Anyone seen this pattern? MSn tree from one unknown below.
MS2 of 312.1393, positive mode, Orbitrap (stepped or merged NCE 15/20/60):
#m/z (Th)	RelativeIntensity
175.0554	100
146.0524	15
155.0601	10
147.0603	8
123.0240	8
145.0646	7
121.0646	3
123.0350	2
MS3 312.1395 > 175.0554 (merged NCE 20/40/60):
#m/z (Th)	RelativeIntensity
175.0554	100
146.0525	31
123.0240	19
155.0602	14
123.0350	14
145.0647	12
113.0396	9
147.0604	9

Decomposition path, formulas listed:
C19H19FNO2+ -(C8H11NO)-> C11H8FO+
{"adduct": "[M+H]+", "formula": "C19H18FNO2", "smiles": "COc1ccc(CNCc2ccc(-c3ccc(F)cc3)o2)cc1"}
